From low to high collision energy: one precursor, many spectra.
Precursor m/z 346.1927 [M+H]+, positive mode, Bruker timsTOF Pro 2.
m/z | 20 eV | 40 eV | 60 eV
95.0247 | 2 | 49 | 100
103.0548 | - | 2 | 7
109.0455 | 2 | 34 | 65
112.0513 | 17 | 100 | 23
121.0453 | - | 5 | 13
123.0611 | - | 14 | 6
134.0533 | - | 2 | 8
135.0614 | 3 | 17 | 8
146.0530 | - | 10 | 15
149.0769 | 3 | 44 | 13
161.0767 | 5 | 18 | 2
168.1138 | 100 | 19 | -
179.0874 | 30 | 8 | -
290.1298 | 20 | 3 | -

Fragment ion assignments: 290.1298 C15H17FN3O2+, 179.0874 C11H12FO+, 161.0767 C11H10F+, 149.0769 C10H10F+, 146.0530 C10H7F+, 135.0614 C9H8F+, 123.0611 C8H8F+, 121.0453 C8H6F+
Assigned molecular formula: C19H24FN3O2
Top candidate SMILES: CC(C)(C)n1cc(C(=O)NC2(c3cccc(F)c3)CCOCC2)cn1
